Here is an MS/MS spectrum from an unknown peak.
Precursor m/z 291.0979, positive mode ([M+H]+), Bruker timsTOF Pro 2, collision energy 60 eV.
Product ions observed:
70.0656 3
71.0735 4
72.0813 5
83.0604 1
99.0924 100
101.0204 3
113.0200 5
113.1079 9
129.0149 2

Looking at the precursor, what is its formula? C12H17F2N2O2S+. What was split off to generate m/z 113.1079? C6H4F2O2S. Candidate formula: C12H16F2N2O2S. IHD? 5. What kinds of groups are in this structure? secondary amine, sulfonamide, benzene ring, piperazine, aryl fluoride. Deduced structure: CC1CN(S(=O)(=O)c2ccc(F)cc2F)CC(C)N1.
